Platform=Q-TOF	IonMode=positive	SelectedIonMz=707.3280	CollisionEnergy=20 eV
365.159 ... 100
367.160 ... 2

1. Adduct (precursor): [2M+Na]+
2. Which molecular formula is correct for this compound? C18H22N4O3
